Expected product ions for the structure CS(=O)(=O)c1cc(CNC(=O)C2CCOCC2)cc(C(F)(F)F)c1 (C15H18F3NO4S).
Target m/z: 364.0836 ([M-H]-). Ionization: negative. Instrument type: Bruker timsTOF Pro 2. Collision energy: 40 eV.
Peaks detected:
364.084, 28 <C15H17F3NO4S-> | 329.054, 8 <C14H13F2NO4S-> | 265.093, 8 <C14H17O3S-> | 252.031, 16 <C9H9F3NO2S-> | 235.999, 14 | 232.023, 14 | 223.005, 100 <C8H6F3O2S-> | 212.017, 14 | 207.981, 15 | 160.013, 66 | 159.042, 8 <C8H6F3-> | 78.986, 18 <CH3O2S->
CCS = 178.9
